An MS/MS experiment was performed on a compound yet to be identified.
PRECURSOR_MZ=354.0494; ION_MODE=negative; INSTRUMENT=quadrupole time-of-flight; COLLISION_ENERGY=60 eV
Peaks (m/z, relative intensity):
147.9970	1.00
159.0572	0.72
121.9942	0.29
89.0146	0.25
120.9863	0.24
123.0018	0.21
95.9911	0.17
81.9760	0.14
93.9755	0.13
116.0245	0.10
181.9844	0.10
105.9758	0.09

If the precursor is [M-H]-, then M = 354.0494 + 1.0073 = 355.0567 Da.
Entry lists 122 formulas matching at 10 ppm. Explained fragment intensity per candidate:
C8H15ClFN9S2 +0.7 ppm, 100%
C10H12F3N5O4S +1.3 ppm, 100%
C16H13N5OS2 +1.5 ppm, 100%
C13H14FN5O2S2 -1.7 ppm, 100%
Parsimony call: C16H13N5OS2 (+1.5 ppm, RDBE 13) beats C8H15ClFN9S2, which covers the fragments equally but needs more heteroatom kinds.
Consistent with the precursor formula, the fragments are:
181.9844 C6H4N3S2-, loss of C10H8N2O
159.0572 C9H7N2O-, loss of C7H5N3S2
147.9970 C6H2N3S-, loss of C10H10N2OS
Here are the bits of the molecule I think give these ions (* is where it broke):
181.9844 *Sc1nc(N)c2ccsc2n1
159.0572 *c1noc(-c2cccc(C)c2)n1
147.9970 *c1nc(N)c2ccsc2n1
Identified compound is 2-({[5-(3-methylphenyl)-1,2,4-oxadiazol-3-yl]methyl}sulfanyl)thieno[2,3-d]pyrimidin-4-amine; C16H13N5OS2; c1csc2nc(SCc3noc(-c4cccc(C)c4)n3)nc(N)c12
